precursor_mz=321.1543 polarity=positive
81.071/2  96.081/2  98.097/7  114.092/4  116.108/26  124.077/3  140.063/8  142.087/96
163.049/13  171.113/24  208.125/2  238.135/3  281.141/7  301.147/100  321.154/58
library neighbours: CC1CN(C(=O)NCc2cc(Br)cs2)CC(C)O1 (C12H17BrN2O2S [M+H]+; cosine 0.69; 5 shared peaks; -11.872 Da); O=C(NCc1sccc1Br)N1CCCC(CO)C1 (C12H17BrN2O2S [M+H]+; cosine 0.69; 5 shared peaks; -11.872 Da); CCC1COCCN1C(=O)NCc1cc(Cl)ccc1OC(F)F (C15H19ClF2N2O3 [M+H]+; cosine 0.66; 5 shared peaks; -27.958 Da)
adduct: [M+H]+
candidate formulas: C13H19F3N4O2 (+3.2 ppm), C11H24N6OS2 (+5.4 ppm), C18H19F3N2 (-9.4 ppm); 32 CHNOPSFCl formulas within 10 ppm
formula: C13H19F3N4O2
precursor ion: C13H20F3N4O2+
fragments: 301.147 C13H19F2N4O2+; 142.087 C7H12NO2+; 116.108 C6H14NO+
smiles: C1C(C)C(CO)CN1C(=O)NCc1cn(C)nc1C(F)(F)F
instrument: Bruker timsTOF Pro 2
collision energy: 20 eV
ccs: 170.5
